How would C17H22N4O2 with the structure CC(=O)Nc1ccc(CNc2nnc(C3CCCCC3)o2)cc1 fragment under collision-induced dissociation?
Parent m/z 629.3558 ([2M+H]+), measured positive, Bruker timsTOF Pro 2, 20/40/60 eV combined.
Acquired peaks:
strong (>30%): 106.0660 [C7H8N+] 148.0764 [C9H10NO+] 315.1817 [C17H23N4O2+]
medium (5-30%): 168.1149 [C8H14N3O+]
weak (<5%): 107.0498
CCS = 250.8
